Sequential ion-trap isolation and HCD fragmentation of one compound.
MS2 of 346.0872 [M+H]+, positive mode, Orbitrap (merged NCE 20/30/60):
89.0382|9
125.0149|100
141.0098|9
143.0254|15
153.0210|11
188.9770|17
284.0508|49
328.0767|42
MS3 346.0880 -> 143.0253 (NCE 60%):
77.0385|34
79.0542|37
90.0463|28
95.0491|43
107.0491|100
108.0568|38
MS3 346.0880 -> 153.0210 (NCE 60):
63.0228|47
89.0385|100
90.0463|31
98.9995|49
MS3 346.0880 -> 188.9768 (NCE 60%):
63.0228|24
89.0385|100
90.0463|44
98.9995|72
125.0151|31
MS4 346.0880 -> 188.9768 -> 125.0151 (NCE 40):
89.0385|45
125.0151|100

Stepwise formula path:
C15H21ClNO4S+ -(C8H15NO2)-> C7H6ClO2S+ -(O2S)-> C7H6Cl+
What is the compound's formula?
C15H20ClNO4S
What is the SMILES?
Cc1ccc(Cl)cc1S(=O)(=O)N1CCCC(CCC(=O)O)C1
